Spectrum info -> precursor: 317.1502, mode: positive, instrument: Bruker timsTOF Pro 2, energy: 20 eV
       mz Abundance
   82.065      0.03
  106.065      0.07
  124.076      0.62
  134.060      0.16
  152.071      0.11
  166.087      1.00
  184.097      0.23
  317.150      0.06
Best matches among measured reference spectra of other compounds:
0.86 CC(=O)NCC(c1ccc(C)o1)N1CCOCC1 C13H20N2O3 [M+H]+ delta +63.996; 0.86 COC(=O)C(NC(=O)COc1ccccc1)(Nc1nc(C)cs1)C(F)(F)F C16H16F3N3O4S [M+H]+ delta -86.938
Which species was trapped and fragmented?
[M+H]+
Formula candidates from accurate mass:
C17H20N2O4 (+1.9 ppm), C17H20F4O (-6.7 ppm), C7H22Cl2N10 (+7.4 ppm), C17H23ClF2O (+7.5 ppm), C14H24N2O4S (-8.7 ppm); 46 CHNOPSFCl formulas within 10 ppm
Top-ranked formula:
C17H20N2O4
Annotate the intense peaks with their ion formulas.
166.087 C9H12NO2+, 134.060 C8H8NO+, 124.076 C7H10NO+
Seeing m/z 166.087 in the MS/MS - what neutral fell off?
C8H9NO2
Connectivity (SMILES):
Cc1noc(C)c1C(C)CC(=O)Nc1ccccc1CC(=O)O
Title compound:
2-{2-[3-(3,5-dimethyl-1,2-oxazol-4-yl)butanamido]phenyl}acetic acid
